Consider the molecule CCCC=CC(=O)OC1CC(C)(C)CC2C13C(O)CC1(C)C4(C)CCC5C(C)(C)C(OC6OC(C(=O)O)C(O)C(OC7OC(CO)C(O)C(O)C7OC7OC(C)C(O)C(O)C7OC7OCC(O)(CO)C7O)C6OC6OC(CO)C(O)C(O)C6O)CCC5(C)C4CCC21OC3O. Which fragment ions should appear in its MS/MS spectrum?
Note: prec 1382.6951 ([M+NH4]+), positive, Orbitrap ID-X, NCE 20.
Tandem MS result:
**above 30% of base peak** 163.060 [C6H11O5+] / 191.179 / 309.119 [C12H21O9+] / 339.092 / 419.331 / 437.341
**5-30%** 145.050 [C6H9O4+] / 147.065 [C6H11O4+]
